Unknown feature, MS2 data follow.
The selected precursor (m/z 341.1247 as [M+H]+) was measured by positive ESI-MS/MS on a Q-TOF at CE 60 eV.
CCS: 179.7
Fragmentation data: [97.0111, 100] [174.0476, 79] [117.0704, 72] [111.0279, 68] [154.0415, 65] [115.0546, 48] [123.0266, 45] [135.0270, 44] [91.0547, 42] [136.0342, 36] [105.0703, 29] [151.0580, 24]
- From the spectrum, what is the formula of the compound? C15H18F2N4OS
- In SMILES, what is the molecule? CCC1c2ccsc2CCN1C(=O)Nc1ccn(CC(F)F)n1
